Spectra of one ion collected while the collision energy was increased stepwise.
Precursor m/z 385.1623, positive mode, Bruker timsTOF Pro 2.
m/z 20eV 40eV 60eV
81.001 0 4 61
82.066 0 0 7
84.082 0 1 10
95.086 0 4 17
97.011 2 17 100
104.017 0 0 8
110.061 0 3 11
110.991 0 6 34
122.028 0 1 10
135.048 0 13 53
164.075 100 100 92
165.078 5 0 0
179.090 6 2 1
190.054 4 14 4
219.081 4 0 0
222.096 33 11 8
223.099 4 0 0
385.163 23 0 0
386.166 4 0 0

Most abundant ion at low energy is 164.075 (C6H14NO2S+); at high energy it is 97.011 (C5H5S+).
Note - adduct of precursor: [M+H]+. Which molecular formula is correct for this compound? C18H28N2O3S2. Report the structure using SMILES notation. C1(CNC(=O)N2CCS(=O)(=O)CC(C)C2)(c2cccs2)CCCCC1.
